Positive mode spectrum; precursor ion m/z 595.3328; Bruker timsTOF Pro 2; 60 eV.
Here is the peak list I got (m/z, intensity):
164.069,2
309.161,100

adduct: [2M+Na]+
formula: C14H26N2O2S
groups: urea; thioether
smiles: CC(C)C1CN(C(=O)NCCC2CCCO2)CCS1
name: N-[2-(oxolan-2-yl)ethyl]-2-(propan-2-yl)thiomorpholine-4-carboxamide
